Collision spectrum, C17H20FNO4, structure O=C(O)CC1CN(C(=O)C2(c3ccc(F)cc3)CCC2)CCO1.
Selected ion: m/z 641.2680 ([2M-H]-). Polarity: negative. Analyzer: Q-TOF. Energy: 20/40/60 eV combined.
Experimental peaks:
#M/Z,Abundance,assignment
149.0771,142,C10H10F-
193.0669,145,C11H10FO2-
236.1091,24,C13H15FNO2-
320.1307,1000,C17H19FNO4-
Ion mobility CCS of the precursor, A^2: 243.9
